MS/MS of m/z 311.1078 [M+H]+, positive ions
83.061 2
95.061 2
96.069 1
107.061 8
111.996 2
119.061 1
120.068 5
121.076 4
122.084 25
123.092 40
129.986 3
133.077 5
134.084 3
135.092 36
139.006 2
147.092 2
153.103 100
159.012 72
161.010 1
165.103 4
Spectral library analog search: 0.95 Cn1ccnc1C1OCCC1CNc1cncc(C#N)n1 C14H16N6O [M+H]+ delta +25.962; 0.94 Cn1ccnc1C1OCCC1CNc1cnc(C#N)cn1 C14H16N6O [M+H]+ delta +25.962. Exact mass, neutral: 310.0997. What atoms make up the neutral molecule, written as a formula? C14H16ClFN4O. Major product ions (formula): 159.012 C6H5ClFN2+, 153.103 C8H13N2O+, 123.092 C7H11N2+. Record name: 5-chloro-3-fluoro-N-{[(2R,3S)-2-(1-methyl-1H-imidazol-2-yl)oxolan-3-yl]methyl}pyridin-2-amine. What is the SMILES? Cn1ccnc1C1OCCC1CNc1ncc(Cl)cc1F. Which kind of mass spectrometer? Bruker timsTOF Pro 2. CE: 40 eV. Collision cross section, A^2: 166.8.
